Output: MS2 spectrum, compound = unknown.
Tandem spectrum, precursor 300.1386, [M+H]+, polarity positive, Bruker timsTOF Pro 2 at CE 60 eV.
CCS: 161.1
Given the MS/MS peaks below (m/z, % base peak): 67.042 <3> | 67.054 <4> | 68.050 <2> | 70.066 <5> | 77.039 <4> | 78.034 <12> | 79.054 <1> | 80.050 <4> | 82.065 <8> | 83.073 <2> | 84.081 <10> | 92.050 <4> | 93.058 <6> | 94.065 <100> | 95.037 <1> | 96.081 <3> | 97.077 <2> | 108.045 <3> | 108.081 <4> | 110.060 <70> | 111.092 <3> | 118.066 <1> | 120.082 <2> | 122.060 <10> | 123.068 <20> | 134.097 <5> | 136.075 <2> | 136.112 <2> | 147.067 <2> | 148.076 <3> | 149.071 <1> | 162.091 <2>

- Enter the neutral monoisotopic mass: 299.1304
- Which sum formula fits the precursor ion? C13H22N3O3S+
- Which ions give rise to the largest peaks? 123.068 C7H9NO+, 122.060 C7H8NO+, 110.060 C6H8NO+, 94.065 C6H8N+, 93.058 C6H7N+, 84.081 C5H10N+, 82.065 C5H8N+, 78.034 C5H4N+
- Formula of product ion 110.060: C6H8NO+
- Which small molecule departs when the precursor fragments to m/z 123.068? C6H13N2O2S
- Any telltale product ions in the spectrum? 84.081 = tetrahydropyridinium (piperidine type)
- Give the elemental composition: C13H21N3O3S
- What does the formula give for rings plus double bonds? 5
- Functional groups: tertiary amine; sulfonamide; pyridine; piperidine
- Propose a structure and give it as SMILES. Cn1ccc(CN2CCCC(NS(C)(=O)=O)C2)cc1=O
- What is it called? N-{1-[(1-methyl-2-oxo-1,2-dihydropyridin-4-yl)methyl]piperidin-3-yl}methanesulfonamide
